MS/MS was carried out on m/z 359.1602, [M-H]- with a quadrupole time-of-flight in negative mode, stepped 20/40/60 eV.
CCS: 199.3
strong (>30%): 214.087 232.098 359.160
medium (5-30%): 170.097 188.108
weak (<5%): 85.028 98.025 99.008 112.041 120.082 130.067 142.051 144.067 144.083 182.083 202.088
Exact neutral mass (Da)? 360.1685. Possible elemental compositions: C19H24N2O5 (-2.9 ppm), C10H26F2N8S2 (-4.2 ppm), C11H24F3N6O2P (+6.7 ppm), C10H29N6O4PS (-9.4 ppm); 68 CHNOPSFCl formulas within 10 ppm. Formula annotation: C19H24N2O5. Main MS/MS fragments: 214.087 C13H12NO2-; 202.088 C12H12NO2-; 188.108 C12H14NO-; 170.097 C12H12N-; 144.067 C6H10NO3-; 120.082 C8H10N-; 99.008 C4H3O3-. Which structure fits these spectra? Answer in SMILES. Cc1cccc(N2CC(C(=O)N3CCOC(CC(=O)O)C3)CC2=O)c1C.
